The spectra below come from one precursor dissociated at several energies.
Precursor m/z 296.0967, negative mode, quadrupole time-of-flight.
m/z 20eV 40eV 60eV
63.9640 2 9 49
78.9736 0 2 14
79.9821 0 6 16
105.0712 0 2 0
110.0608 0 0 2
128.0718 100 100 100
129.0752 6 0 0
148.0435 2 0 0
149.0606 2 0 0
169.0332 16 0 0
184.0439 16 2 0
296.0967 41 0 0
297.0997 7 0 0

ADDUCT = [M-H]-
FRAGMENTS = 184.0439 C8H10NO2S-, 169.0332 C8H9O2S-, 128.0718 C6H10NO2-, 79.9821 H2NO2S-, 78.9736 HNO2S-, 63.9640 O2S-
FORMULA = C14H19NO4S
SMILES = C(=O)(O)C1(NS(=O)(=O)Cc2ccccc2C)CCCC1
